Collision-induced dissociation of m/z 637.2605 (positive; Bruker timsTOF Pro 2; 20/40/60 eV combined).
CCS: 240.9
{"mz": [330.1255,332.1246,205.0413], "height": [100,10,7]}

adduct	[2M+Na]+
neutral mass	307.1354
formula	C15H21N3O2S
fragments	205.0413 C8H10N2NaOS+
smiles	CC(Sc1ncccc1C(=O)N(C)C)C(=O)N1CCCC1
